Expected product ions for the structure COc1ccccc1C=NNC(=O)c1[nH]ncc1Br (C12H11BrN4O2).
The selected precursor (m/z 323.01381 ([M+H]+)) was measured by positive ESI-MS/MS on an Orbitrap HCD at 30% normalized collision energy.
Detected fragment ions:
Big peaks (> 30 %)	323.01379 [C12H12BrN4O2+]	190.94498	189.96104 [C4H5BrN3O+]	172.93454 [C4H2BrN2O+]	151.08649 [C8H11N2O+]	134.05994 [C8H8NO+]	107.04901 [C7H7O+]
Mid-size peaks (5–30 %)	214.95625 [C5H4BrN4O+]	106.06499 [C7H8N+]	79.05409 [C6H7+]
Small peaks (≤ 5 %)	186.96138 [C4H4BrN4+]	177.06593 [C9H9N2O2+]	121.06464	91.05403 [C7H7+]	65.03845 [C5H5+]
